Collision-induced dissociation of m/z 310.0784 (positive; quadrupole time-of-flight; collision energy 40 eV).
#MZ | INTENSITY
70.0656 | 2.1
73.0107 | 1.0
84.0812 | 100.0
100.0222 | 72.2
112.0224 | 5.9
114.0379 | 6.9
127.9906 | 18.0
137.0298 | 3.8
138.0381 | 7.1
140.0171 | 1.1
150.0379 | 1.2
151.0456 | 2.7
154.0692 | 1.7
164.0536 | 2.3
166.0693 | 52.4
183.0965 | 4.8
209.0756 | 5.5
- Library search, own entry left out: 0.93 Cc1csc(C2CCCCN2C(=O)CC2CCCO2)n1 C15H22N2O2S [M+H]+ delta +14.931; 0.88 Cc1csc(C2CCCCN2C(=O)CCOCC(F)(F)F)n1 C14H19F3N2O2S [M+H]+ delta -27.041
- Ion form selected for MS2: [M+H]+
- What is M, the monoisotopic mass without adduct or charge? 309.0703
- Suggest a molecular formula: C14H16ClN3OS
- Anything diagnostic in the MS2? 84.0812 = tetrahydropyridinium (piperidine type)
- Which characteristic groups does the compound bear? amide, piperidine, thiazole, aryl chloride
- Top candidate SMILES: Cc1csc(C2CCCCN2C(=O)c2cc(Cl)c[nH]2)n1
